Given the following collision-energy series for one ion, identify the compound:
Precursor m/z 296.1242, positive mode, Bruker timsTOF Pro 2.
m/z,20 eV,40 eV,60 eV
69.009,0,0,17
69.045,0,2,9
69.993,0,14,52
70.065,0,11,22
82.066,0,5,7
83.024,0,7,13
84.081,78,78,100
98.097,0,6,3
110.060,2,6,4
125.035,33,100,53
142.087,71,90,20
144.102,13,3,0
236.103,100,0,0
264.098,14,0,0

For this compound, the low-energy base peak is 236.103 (C11H14N3O3+) and the high-energy base peak is 84.081 (C5H10N+).
Note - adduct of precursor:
[M+H]+
Which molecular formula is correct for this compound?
C13H17N3O5
Structural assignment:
COC(=O)C1CCCCN1C(=O)C(=O)Nc1cc(C)on1
Proposed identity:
methyl 1-{[(5-methyl-1,2-oxazol-3-yl)carbamoyl]carbonyl}piperidine-2-carboxylate
